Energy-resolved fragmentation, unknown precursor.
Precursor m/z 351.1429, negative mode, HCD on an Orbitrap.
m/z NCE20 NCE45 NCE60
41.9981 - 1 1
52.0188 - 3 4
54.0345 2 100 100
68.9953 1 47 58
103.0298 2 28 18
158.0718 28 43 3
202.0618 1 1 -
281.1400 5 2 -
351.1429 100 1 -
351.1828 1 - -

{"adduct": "[M-H]-", "fragments": "158.0718 C9H8N3-, 68.9953 CF3-", "formula": "C17H19F3N4O", "smiles": "Cn1nc(-c2cccnc2)cc1C(=O)NC1(C(F)(F)F)CCCCC1"}
